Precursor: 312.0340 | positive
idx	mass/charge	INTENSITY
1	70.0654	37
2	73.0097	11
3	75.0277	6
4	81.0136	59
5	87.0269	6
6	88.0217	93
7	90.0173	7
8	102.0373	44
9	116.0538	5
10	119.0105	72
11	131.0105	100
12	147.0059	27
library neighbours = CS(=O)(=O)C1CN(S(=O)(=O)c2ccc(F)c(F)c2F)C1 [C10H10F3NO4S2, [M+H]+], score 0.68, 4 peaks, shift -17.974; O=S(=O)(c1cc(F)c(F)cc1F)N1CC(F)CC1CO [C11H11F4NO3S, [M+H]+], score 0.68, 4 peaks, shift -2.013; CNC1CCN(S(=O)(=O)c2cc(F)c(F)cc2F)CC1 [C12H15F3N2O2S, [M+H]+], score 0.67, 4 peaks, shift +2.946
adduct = [M+H]+
candidate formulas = C8H9Cl2F2N7 (+0.9 ppm), C11H12F3NO2S2 (+1.8 ppm), C9H9N7O2S2 (+2.6 ppm), C9H10FNO10 (-6.9 ppm); 69 CHNOPSFCl formulas within 10 ppm
formula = C11H12F3NO2S2
groups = sulfonamide; thioether; benzene ring; aryl fluoride
smiles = CC1CN(S(=O)(=O)c2cc(F)c(F)cc2F)CCS1
instrument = Bruker timsTOF Pro 2
collision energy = 60 eV
ccs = 157.1
